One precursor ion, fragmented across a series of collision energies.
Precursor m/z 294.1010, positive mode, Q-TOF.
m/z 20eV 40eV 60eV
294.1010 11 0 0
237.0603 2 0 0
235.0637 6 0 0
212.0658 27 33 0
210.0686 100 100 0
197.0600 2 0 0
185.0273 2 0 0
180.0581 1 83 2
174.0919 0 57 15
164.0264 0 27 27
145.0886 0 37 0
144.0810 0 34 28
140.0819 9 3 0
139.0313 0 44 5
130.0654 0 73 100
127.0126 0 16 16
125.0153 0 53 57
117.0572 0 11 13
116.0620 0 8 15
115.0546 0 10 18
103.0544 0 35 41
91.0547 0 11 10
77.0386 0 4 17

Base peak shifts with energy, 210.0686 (C11H13ClNO+) first, then 130.0654 (C9H8N+) at the top of the ramp.
1. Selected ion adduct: [M+H]+
2. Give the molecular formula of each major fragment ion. 210.0686 C11H13ClNO+, 180.0581 C10H11ClN+, 174.0919 C11H12NO+, 164.0264 C9H7ClN+, 145.0886 C10H11N+, 144.0810 C10H10N+, 139.0313 C8H8Cl+, 130.0654 C9H8N+
3. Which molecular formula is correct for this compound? C14H16ClN3O2
4. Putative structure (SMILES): Cc1nnc(CN2CCOC(c3ccc(Cl)cc3)C2)o1
